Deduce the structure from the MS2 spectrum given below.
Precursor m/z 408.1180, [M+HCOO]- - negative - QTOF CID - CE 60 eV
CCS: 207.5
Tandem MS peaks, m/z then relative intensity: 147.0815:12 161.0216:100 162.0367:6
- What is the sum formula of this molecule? C18H16F3N3O2
- Annotated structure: OC(COc1ccccc1C(F)(F)F)Cn1nccc1-c1ccncc1
